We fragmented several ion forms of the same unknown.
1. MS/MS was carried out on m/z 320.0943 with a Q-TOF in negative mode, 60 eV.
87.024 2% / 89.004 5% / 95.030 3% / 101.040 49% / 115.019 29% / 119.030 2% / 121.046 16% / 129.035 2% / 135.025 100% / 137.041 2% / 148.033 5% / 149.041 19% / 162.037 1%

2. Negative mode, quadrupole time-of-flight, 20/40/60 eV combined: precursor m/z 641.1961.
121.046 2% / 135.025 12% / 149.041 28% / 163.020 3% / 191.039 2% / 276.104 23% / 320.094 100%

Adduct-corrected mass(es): 321.1016 from 320.0943 as [M-H]-, 321.1017 from 641.1961 as [2M-H]-.
- Give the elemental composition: C16H16FNO5
- Peak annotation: from the [M-H]- precursor, 135.025 C8H4FO-, 121.046 C8H6F-, 115.019 C8H3O-, 101.040 C8H5-
- What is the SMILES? O=C(O)CN(C(=O)c1cc2cc(F)ccc2o1)C1CCOCC1
